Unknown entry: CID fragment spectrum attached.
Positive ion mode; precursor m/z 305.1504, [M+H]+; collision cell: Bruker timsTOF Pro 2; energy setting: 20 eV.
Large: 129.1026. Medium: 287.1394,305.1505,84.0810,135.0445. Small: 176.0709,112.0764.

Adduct [M+H]+ -> M = 305.1504 - 1.0073 = 304.1431 Da
Q: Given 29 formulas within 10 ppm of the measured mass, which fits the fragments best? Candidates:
C16H20N2O4 +2.7 ppm, 99%
C14H22F2N2OS +3.4 ppm, 90%
C11H21ClN6O2 +5.5 ppm, 90%
C10H21N6O3P +6.1 ppm, 98%
C9H17FN8O3 +7.8 ppm, 87%
Fragment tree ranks C16H20N2O4 first (+2.7 ppm, RDBE 8).
Assign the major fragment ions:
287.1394 C16H19N2O3+, loss of water (H2O)
135.0445 C8H7O2+, loss of C8H14N2O2; methylenedioxybenzyl or methoxybenzoyl
129.1026 C6H13N2O+, loss of C10H8O3
84.0810 C5H10N+, loss of C11H11NO4
Best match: O=C(CCc1ccc2c(c1)OCO2)NC1CCCCNC1=O [C16H20N2O4]
No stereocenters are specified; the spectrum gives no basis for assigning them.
